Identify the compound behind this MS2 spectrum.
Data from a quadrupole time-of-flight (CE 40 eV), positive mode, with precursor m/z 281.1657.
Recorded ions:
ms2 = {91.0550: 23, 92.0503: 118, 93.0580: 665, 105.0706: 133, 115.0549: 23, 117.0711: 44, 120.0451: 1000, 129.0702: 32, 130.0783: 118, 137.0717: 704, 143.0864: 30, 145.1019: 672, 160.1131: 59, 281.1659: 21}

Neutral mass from [M+H]+: 281.1657 - 1.0073 = 280.1584 Da.
Formula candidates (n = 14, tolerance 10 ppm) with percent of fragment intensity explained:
C15H21FN2O2 -1.0 ppm, 99%
C18H20N2O +3.1 ppm, 99%
C11H17FN8 +8.6 ppm, 52%
C15H24N2OS -9.0 ppm, 99%
Tie-break: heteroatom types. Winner C18H20N2O (+3.1 ppm, RDBE 10); runner-up C15H21FN2O2 needs more element kinds.
Peak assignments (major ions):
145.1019 C11H13+, loss of C7H8N2O
137.0717 C7H9N2O+, loss of C11H12
130.0783 C10H10+, loss of C8H11N2O
120.0451 C7H6NO+, loss of C11H15N
105.0706 C8H9+, loss of C10H12N2O
93.0580 C6H7N+, loss of C12H14NO
92.0503 C6H6N+, loss of C12H15NO
Substructure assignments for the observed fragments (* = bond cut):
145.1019 *C1CCCc2ccc(C)cc21
137.0717 *NC(=O)Cc1cccnc1
130.0783 *c1ccc2c(c1)C(*)CCC2
120.0451 *C(=O)Cc1cccnc1
Conclusion: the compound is Cc1ccc2c(c1)C(NC(=O)Cc1cccnc1)CCC2, formula C18H20N2O.
